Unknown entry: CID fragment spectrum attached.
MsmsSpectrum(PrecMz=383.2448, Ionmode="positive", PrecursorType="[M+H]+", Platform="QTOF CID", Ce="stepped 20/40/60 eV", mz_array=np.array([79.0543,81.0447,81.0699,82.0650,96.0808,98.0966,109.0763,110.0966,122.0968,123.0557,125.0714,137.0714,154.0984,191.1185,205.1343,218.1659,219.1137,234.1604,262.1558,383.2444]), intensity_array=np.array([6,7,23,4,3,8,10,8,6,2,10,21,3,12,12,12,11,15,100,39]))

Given [M+H]+, one obtains M = 383.2448 - 1.0073 = 382.2375 Da.
Formula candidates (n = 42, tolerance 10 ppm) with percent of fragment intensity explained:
C19H31FN4O3 -1.3 ppm, 99%
C22H30N4O2 +1.7 ppm, 99%
C12H31FN10OS -3.1 ppm, 81%
C19H34N4O2S -7.1 ppm, 99%
Result: C22H30N4O2 (+1.7 ppm, RDBE 10). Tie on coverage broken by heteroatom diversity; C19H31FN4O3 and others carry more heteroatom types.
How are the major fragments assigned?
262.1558 C14H20N3O2+, loss of C8H11N
234.1604 C13H20N3O+, loss of C9H11NO
219.1137 C12H15N2O2+, loss of C10H16N2
218.1659 C13H20N3+, loss of C9H11NO2
205.1343 C12H17N2O+, loss of C10H14N2O
191.1185 C11H15N2O+, loss of C11H16N2O
137.0714 C7H9N2O+, loss of C15H22N2O
125.0714 C6H9N2O+, loss of C16H22N2O
81.0699 C6H9+, loss of C16H22N4O2
Fragment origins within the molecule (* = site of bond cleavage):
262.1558 *C(=O)C1(CNC(=O)C2(C#N)CCCNC2)CCCC1
234.1604 *C1(CNC(=O)C2(C#N)CCCNC2)CCCC1
137.0714 *C(=O)C1(C#N)CCCNC1
125.0714 *NC(=O)C1(*)CCCNC1
Annotation: C1(CNC(=O)C2(C#N)CCCNC2)(C(=O)Nc2ccc(C)c(C)c2)CCCC1, C22H30N4O2
